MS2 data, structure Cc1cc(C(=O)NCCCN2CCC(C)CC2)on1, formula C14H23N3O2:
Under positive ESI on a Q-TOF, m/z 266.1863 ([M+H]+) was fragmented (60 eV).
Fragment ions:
abundant, 30-100%: 82.0284 [C4H4NO+] 110.0238 [C5H4NO2+]
less abundant, 5-30%: 112.1121 [C7H14N+]
low abundance, 0-5%: 139.0495 [C6H7N2O2+]
